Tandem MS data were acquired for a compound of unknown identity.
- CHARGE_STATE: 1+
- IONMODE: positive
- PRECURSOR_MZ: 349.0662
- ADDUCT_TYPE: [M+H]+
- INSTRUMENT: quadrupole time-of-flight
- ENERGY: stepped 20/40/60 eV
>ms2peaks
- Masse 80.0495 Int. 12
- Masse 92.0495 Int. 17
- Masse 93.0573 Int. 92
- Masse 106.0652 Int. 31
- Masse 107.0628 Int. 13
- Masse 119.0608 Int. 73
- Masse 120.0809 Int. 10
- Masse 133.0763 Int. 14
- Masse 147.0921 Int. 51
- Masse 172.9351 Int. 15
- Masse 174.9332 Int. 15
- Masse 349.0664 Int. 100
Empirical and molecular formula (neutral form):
C15H17BrN4O
Write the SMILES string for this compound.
CCn1ncc(Br)c1C(=O)N(Cc1ccncc1)C1CC1
